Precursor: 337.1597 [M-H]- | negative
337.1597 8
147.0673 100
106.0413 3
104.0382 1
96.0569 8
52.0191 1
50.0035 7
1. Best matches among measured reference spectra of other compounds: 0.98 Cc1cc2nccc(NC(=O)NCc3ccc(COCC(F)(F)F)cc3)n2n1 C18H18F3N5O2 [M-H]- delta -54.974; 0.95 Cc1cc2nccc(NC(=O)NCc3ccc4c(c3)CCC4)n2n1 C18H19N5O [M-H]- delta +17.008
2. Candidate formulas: C15H20F2N6O (+0.9 ppm), C13H25F2N4O2P (-4.0 ppm), C18H19FN6 (+4.3 ppm); 24 CHNOPSFCl formulas within 5 ppm
3. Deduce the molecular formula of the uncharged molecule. C15H20F2N6O
4. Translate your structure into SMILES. FC(F)CN1CCC(NC(=O)Nc2ccnc3cc(C)nn23)CC1
5. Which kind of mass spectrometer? Orbitrap ID-X
6. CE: NCE 20/30/60 merged
